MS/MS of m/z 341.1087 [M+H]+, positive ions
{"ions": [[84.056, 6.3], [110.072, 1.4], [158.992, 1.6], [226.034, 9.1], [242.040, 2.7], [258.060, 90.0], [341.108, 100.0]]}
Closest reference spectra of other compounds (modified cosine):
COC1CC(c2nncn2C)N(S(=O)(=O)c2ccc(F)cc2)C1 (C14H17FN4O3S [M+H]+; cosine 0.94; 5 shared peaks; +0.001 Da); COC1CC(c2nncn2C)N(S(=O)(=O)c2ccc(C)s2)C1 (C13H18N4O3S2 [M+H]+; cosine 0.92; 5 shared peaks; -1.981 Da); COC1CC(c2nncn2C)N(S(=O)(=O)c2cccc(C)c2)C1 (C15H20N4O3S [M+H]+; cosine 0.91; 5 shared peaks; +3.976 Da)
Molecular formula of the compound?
C14H17FN4O3S
Give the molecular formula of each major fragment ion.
258.060 C11H13FNO3S+, 226.034 C10H9FNO2S+, 84.056 C3H6N3+
What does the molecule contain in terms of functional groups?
methoxy; sulfonamide; benzene ring; pyrrolidine; aryl fluoride
Please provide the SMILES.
COC1CC(c2nncn2C)N(S(=O)(=O)c2cccc(F)c2)C1
Compound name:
3-[(2S,4R)-1-(3-fluorobenzenesulfonyl)-4-methoxypyrrolidin-2-yl]-4-methyl-4H-1,2,4-triazole
Instrument:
Bruker timsTOF Pro 2
Collision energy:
20 eV
Collision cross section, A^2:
170.1
